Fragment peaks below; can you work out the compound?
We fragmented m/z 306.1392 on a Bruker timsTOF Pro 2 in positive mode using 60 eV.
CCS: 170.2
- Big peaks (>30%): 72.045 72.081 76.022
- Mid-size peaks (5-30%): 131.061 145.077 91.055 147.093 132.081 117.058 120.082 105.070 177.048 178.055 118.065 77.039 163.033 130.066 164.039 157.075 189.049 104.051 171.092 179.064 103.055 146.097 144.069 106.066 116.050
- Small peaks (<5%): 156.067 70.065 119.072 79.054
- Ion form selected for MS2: [M+H]+
- Predicted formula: C14H19N5OS
- Tentative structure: CN(C)C(=O)C(C)Sc1nnnn1-c1ccc(C)cc1C
